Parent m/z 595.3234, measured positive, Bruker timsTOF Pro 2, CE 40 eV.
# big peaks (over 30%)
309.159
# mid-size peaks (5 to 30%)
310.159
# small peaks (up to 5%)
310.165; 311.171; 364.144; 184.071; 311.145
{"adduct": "[2M+Na]+", "formula": "C17H22N2O2"}
